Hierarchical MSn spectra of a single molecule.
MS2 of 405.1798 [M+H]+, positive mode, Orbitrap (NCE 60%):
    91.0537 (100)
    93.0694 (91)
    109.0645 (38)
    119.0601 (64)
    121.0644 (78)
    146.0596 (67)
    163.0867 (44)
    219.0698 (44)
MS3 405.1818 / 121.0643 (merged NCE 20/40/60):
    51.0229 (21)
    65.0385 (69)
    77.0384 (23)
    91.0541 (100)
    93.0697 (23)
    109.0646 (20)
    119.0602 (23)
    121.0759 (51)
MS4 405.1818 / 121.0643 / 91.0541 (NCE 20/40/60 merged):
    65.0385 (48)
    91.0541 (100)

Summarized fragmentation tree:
C24H25N2O4+, minus C16H16N2O3 gives C8H9O+, minus CH2O gives C7H7+
1. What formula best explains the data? C24H24N2O4
2. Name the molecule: 2-(4-methylphenoxy)-N-(4-{[(4-methylphenoxy)acetyl]amino}phenyl)acetamide
3. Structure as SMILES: Cc1ccc(OCC(=O)Nc2ccc(NC(=O)COc3ccc(C)cc3)cc2)cc1
